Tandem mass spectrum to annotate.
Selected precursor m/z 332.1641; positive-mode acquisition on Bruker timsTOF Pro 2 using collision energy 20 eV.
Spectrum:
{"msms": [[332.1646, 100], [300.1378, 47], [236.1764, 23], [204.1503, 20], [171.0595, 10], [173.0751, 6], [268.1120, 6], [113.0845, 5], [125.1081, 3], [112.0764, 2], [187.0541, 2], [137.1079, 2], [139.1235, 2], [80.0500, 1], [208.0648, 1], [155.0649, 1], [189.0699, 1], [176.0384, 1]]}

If [M+H]+ is correct, the neutral compound is 332.1641 - 1.0073 = 331.1568 Da.
Q: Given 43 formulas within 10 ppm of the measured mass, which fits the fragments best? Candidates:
C12H19F2N7O2 0.0 ppm, 83%
C14H25N3O4S +0.7 ppm, 100%
C15H18FN7O +3.4 ppm, 67%
C14H22FN3O5 +7.5 ppm, 83%
C10H27ClN5O3P +8.5 ppm, 76%
Chosen: C14H25N3O4S. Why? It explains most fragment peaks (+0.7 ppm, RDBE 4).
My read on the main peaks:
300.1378 C13H22N3O3S+, loss of methanol (CH4O)
268.1120 C12H18N3O2S+, loss of C2H8O2
171.0595 C7H11N2OS+, loss of C7H15NO3
113.0845 C6H11NO+, loss of C8H15N2O3S
The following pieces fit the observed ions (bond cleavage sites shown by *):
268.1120 *CC1CC(*)CN1S(=O)(=O)c1cn(CC(C)C)cn1
Verdict: 4-{[(2S,4S)-4-methoxy-2-(methoxymethyl)pyrrolidin-1-yl]sulfonyl}-1-(2-methylpropyl)-1H-imidazole, formula C14H25N3O4S, SMILES COCC1CC(OC)CN1S(=O)(=O)c1cn(CC(C)C)cn1.
